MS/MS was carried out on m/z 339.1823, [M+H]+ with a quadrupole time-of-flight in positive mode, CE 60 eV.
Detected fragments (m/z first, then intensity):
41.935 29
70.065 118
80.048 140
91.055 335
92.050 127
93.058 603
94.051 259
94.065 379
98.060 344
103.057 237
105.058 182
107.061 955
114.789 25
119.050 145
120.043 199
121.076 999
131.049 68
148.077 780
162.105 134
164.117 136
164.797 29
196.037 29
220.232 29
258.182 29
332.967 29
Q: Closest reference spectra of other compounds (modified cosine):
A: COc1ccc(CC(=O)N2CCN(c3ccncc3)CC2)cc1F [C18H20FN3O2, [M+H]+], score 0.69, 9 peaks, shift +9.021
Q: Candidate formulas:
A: C19H22N4O2 (+2.2 ppm), C17H27N2O3P (-2.7 ppm), C9H20F2N10O2 (+3.4 ppm), C14H28FN2O4P (-6.1 ppm); 38 CHNOPSFCl formulas within 10 ppm
Q: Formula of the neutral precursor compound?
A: C19H22N4O2
Q: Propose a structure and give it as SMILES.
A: O=C(C1NCCOc2ccccc21)N1CCN(c2ccncc2)CC1
Q: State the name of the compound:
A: 5-[4-(pyridin-4-yl)piperazine-1-carbonyl]-2,3,4,5-tetrahydro-1,4-benzoxazepine
